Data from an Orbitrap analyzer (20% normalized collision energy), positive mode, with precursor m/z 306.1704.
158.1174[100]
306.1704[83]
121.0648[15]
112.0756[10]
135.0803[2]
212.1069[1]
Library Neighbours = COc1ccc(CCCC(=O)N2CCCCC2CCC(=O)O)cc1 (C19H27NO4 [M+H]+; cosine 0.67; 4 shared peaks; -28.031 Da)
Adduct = [M+H]+
Formula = C17H23NO4
Fragments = 158.1174 C8H16NO2+; 121.0648 C8H9O+; 112.0756 C6H10NO+
Smiles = c1cc(CC(=O)N2CCC(C(=O)OCC)CC2)ccc1OC
